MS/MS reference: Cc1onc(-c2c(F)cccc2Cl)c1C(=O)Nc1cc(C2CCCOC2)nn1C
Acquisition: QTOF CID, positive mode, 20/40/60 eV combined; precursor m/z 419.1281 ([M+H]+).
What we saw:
mz,intensity
110.072,25
136.051,155
140.991,34
162.067,22
168.002,161
182.129,37
190.098,137
195.997,711
208.109,138
212.028,42
238.007,47
347.072,50
401.118,60
419.129,999
Ion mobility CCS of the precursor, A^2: 198.0
